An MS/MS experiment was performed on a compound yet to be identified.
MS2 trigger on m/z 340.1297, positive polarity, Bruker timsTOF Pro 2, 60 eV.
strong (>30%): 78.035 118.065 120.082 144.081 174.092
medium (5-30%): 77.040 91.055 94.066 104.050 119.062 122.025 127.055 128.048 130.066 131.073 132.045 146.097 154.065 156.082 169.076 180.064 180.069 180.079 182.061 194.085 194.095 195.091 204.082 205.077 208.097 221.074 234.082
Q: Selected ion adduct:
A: [M+H]+
Q: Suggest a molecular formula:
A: C18H17N3O4
Q: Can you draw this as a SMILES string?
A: CC1CC(NC(=O)c2ccc(C(=O)O)nc2)C(=O)N1c1ccccc1
